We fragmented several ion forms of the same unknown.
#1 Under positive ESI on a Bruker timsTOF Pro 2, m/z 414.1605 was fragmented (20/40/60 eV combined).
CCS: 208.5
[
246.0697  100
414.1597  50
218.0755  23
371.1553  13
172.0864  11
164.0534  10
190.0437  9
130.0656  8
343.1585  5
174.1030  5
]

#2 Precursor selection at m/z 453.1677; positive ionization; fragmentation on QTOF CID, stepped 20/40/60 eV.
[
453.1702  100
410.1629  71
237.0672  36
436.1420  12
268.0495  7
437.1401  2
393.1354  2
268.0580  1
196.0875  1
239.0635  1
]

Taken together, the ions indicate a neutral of 430.1798 from 414.1605 as [M+H-NH3]+; 430.1785 from 453.1677 as [M+Na]+.
{"formula": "C20H26N6O3S", "fragments": "from the [M+Na]+ precursor, 436.1420 C20H23N5NaO3S+, 410.1629 C19H25N5NaO2S+", "smiles": "CCc1ccccc1-n1cnnc1SCC(=O)NC1CCC(C(=O)NC(N)=O)CC1"}
